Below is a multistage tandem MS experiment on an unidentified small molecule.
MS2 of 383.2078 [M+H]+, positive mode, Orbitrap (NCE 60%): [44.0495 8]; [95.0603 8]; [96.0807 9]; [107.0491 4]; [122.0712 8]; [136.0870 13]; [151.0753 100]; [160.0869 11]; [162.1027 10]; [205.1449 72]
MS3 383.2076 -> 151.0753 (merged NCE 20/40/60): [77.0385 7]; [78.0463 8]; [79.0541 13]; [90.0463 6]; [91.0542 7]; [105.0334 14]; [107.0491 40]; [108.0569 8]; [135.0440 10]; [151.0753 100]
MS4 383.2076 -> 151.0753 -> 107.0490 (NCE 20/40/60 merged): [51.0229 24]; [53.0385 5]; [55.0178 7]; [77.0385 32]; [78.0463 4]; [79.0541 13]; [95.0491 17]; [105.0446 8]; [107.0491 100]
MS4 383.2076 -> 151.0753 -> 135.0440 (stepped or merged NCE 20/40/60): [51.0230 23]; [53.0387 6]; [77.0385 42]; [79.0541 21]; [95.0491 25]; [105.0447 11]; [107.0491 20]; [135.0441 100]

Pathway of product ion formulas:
C21H27N4O3+ -(C12H16N4O)-> C9H11O2+ -(C2H4O)-> C7H7O+
C21H27N4O3+ -(C12H16N4O)-> C9H11O2+ -(CH4)-> C8H7O2+
Question: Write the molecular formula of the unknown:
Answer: C21H26N4O3
Question: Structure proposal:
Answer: COc1ccc(CC(=O)N2CC3CN(c4nccc(C)n4)CC3C2)cc1OC
